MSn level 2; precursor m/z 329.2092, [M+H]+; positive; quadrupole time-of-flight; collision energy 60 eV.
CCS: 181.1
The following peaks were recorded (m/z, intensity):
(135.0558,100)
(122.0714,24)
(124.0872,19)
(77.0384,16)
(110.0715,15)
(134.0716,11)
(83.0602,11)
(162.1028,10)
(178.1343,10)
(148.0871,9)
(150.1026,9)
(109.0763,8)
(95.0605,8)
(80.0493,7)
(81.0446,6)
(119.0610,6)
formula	C17H24N6O
smiles	Cc1cc(N2CCCC(NC(=O)c3cc4n(n3)CCC4)C2)n(C)n1
